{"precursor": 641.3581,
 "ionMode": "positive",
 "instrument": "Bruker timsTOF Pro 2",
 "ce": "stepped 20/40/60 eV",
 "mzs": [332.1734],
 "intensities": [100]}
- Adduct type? [2M+Na]+
- Neutral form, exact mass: 309.1841
- Empirical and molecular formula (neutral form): C19H23N3O
